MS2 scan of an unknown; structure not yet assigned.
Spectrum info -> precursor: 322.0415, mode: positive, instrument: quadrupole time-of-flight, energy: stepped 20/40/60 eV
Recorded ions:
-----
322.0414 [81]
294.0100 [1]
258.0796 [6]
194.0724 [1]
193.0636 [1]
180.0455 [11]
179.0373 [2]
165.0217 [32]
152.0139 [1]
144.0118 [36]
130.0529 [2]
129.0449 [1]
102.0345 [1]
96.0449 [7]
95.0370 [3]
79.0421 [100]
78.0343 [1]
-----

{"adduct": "[M+H]+", "formula": "C14H12ClN3O2S", "smiles": "CCN(c1ccc(C#N)c(Cl)c1)S(=O)(=O)c1cccnc1"}
